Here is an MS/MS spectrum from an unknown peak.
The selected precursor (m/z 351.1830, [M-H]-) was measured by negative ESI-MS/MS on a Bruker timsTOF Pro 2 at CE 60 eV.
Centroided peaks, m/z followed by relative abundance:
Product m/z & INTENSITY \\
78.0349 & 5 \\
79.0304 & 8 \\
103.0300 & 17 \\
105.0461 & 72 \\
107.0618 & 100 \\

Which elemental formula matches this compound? C20H24N4O2
Structure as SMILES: Cc1ccc(C(=O)N2CCC(NC(=O)C(C)c3cncnc3)CC2)cc1
